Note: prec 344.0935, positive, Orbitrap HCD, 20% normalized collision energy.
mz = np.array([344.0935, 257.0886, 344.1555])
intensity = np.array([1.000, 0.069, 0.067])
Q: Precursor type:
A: [M+Na]+
Q: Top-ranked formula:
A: C17H15N5S
Q: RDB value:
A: 13
